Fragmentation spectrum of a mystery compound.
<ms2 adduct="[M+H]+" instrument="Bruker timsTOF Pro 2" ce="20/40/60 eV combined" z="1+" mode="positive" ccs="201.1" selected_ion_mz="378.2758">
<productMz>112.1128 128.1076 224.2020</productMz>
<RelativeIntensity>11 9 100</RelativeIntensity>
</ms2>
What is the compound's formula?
C21H35N3O3
Enter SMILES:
C1CCCC(OCCN2CCCCC2c2nnc(C3CCOCC3)o2)CC1
